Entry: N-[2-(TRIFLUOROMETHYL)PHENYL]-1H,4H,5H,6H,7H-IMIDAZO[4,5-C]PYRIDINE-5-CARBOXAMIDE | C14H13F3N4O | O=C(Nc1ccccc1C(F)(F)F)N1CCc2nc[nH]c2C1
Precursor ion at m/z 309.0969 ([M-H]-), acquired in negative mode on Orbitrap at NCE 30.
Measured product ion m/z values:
41.998, Intensität 55 | 93.045, Intensität 106 | 107.048, Intensität 22 | 122.072, Intensität 999 | 160.037, Intensität 248 | 215.043, Intensität 29 | 309.096, Intensität 63
